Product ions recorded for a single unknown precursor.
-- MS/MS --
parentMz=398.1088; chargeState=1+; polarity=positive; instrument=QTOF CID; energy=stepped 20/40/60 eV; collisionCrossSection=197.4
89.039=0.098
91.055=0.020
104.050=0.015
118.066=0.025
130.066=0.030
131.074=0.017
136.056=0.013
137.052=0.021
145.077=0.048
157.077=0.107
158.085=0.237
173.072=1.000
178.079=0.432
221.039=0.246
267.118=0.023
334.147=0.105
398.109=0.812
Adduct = [M+H]+
Formula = C19H16FN5O2S
Smiles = Cn1c(-c2ccccc2F)nnc1S(=O)(=O)Cc1ccc(-n2ccnc2)cc1
